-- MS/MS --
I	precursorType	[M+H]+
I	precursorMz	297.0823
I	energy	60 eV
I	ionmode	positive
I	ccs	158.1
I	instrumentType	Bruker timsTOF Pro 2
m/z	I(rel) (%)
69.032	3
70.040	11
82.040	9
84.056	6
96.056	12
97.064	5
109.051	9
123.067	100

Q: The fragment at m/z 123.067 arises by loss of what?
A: C7H7FO2S
Q: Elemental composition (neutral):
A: C12H13FN4O2S
Q: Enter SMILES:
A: c1(C)ccc(F)cc1S(=O)(=O)N1CCCn2ncnc21
Q: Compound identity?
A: 4-(5-fluoro-2-methylbenzenesulfonyl)-4H,5H,6H,7H-[1,2,4]triazolo[1,5-a]pyrimidine
